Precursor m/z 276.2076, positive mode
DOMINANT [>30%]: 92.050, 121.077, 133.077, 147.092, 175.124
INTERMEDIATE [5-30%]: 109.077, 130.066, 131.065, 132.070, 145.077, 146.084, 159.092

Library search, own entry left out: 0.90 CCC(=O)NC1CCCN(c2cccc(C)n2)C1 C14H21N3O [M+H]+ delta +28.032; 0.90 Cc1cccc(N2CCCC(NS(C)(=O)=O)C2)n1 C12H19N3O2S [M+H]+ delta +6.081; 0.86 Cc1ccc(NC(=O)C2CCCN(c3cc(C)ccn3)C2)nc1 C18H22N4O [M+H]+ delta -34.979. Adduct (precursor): [M+H]+. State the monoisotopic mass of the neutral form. 275.1998. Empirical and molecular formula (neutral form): C16H25N3O. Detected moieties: alcohol, tertiary amine, pyridine, pyrrolidine. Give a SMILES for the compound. Cc1cccc(N2CCCC2CN2CCCC2CO)n1. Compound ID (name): (1-{[1-(6-methylpyridin-2-yl)pyrrolidin-2-yl]methyl}pyrrolidin-2-yl)methanol. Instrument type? Bruker timsTOF Pro 2. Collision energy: 60 eV. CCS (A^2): 160.8.
